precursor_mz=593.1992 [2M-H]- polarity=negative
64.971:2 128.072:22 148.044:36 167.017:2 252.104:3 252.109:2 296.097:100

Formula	C14H19NO4S
Fragments	296.097 C14H18NO4S-; 148.044 C5H10NO2S-; 128.072 C6H10NO2-
Groups	carboxylic acid; sulfonamide; benzene ring; piperidine
Smiles	O=C(O)C1CCCN(S(=O)(=O)CCc2ccccc2)C1
Instrument	Bruker timsTOF Pro 2
Collision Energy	20/40/60 eV combined
Ccs	228.1
